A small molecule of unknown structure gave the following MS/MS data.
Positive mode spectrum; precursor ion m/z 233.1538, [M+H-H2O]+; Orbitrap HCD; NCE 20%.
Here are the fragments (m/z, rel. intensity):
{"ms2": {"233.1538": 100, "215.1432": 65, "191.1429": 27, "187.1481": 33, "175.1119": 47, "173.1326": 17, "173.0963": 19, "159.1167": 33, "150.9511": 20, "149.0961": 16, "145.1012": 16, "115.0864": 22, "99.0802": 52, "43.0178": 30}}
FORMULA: C15H22O3
SMILES: CC1=CC(=O)C(=C(C)C)CC2C(C)(O)CCC12O
NAME: Aerugidiol
